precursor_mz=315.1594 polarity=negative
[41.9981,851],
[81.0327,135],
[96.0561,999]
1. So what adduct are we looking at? [M+Cl]-
2. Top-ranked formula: C14H24N4O2
3. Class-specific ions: 41.9981 = cyanate
4. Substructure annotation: alcohol, urea, pyrazole
5. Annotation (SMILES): n1ccc(NC(=O)NC(C)(CO)C2CCCCC2)n1C
6. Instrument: Orbitrap ID-X
7. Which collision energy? NCE 60
